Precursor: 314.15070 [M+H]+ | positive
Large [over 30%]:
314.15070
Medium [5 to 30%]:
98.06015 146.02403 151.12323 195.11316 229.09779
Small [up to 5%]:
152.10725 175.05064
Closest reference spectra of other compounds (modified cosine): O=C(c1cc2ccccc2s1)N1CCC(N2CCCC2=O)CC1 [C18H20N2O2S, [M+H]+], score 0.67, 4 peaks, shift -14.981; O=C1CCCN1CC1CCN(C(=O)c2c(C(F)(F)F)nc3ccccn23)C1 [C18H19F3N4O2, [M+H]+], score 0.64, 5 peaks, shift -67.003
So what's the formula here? C17H19N3O3
Main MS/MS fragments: 229.09779 C13H13N2O2+, 195.11316 C10H15N2O2+, 151.12323 C9H15N2+
What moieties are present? amide, lactam, pyridine, piperidine, furan
Identify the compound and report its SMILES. O=C(c1cc2ncccc2o1)N1CCCC(N2CCCC2=O)C1
Which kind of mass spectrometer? Orbitrap ID-X
Collision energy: 20% (normalized)
